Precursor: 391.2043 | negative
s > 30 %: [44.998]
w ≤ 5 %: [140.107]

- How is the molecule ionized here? [M+HCOO]-
- Formula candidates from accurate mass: C12H29ClF2N6O (+0.4 ppm), C13H27FN8S (-0.7 ppm), C20H27FN2O2 (+1.3 ppm), C17H31ClF4 (+3.0 ppm), C19H32ClFO2 (-4.0 ppm); 16 CHNOPSFCl formulas within 5 ppm
- Give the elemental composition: C20H27FN2O2
- What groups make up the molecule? amide, lactam, benzene ring, aryl fluoride
- Annotation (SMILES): O=C(CCC1CCCC1)NCC1CC(=O)N(Cc2ccc(F)cc2)C1
- MS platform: Orbitrap ID-X
- CE: 60% (normalized)
